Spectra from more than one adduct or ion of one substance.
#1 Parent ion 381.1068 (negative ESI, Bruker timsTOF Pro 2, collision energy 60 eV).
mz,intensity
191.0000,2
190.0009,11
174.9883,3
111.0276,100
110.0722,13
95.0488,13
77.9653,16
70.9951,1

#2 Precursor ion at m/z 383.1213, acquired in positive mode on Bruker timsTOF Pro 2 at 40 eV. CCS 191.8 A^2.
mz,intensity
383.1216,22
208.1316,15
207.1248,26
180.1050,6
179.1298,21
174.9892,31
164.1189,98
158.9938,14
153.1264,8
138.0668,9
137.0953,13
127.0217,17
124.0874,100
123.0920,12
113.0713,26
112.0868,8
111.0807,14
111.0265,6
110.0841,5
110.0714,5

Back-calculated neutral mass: 382.1141 from 381.1068 as [M-H]-; 382.1140 from 383.1213 as [M+H]+.
{"formula": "C16H22N4O3S2", "fragments": "from the [M+H]+ precursor, 207.1248 C10H15N4O+; 174.9892 C6H7O2S2+; 164.1189 C9H14N3+; 124.0874 C6H10N3+; 113.0713 C5H9N2O+", "smiles": "s1c(S(=O)(=O)NC2CCCN(c3cc(C)nn3C)C2=O)cc(C)c1C"}
